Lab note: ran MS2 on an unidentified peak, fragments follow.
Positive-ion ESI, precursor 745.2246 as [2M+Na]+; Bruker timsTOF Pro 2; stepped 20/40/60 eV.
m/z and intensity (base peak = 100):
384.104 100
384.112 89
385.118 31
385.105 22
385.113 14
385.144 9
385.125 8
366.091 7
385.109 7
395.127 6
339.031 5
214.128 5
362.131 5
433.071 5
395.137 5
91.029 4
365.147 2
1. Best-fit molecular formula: C19H15N5O3
2. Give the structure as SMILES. COc1cc2c(cc1OC)n(CC#N)c(=O)n1nc(-c3ccccc3)nc21
3. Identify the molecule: 2-{8,9-dimethoxy-5-oxo-2-phenyl-5H,6H-[1,2,4]triazolo[1,5-c]quinazolin-6-yl}acetonitrile
